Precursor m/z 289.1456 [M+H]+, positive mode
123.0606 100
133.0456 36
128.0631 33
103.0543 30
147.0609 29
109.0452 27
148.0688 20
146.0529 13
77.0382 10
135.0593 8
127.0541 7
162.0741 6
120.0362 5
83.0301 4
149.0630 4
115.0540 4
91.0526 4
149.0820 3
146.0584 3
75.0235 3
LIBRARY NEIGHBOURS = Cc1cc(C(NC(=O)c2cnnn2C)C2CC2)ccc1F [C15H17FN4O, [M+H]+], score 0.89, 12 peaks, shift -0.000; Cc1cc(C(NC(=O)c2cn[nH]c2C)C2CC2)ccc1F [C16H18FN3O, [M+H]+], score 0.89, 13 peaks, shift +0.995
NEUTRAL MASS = 288.1386
FORMULA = C15H17FN4O
GROUPS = amide; benzene ring; aryl fluoride
SMILES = C1CC1C(NC(=O)c1cn(C)nn1)c1ccc(F)c(C)c1
INSTRUMENT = Bruker timsTOF Pro 2
COLLISION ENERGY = 60 eV
CCS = 166.0
